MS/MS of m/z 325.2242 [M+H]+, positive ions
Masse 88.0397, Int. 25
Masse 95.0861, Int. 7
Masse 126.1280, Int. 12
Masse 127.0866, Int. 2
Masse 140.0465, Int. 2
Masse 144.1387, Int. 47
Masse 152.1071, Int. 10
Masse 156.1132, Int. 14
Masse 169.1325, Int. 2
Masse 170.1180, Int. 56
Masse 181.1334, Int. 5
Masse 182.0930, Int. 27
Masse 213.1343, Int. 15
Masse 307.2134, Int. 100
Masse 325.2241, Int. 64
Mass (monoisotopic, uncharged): 324.2161
Which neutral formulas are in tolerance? C16H28N4O3 (+2.4 ppm), C10H29N8O2P (+5.6 ppm), C11H26F2N8O (-8.8 ppm); 17 CHNOPSFCl formulas within 10 ppm
Formula: C16H28N4O3
Parent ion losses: H2O (water) to 307.2134
Moieties: alcohol, urea
Enter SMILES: CC(C)c1noc(CCNC(=O)N(C)CC2CCCCC2O)n1
Identify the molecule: 1-[(2-hydroxycyclohexyl)methyl]-1-methyl-3-{2-[3-(propan-2-yl)-1,2,4-oxadiazol-5-yl]ethyl}urea
Instrument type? Bruker timsTOF Pro 2
Collision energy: 20 eV
Collision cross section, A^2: 179.8
